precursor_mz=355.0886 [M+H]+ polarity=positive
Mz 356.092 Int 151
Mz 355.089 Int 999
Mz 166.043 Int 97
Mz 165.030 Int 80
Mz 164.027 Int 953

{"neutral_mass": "354.0805", "formula": "C16H19ClN2O3S", "fragments": "166.043 C9H9ClN+, 164.027 C9H7ClN+", "smiles": "CS(=O)(=O)CC1CCN(C(=O)Cn2ccc3ccc(Cl)cc32)C1", "instrument": "Bruker timsTOF Pro 2", "collision_energy": "20 eV", "ccs": "177.7"}
